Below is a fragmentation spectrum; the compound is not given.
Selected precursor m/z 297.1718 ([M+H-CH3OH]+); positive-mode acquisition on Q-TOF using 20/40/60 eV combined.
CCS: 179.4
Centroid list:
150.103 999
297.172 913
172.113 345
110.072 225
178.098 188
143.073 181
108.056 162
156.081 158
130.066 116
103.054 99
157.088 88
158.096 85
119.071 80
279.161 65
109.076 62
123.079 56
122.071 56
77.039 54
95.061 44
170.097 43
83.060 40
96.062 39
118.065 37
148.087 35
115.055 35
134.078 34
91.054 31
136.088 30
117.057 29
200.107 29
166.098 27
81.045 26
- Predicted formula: C18H24N4O2
- Library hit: 3-{[3-(1-methoxyethyl)phenyl]amino}-1-(1-methyl-1H-pyrazol-4-yl)piperidin-2-one
- Structural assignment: COC(C)c1cccc(NC2CCCN(c3cnn(C)c3)C2=O)c1
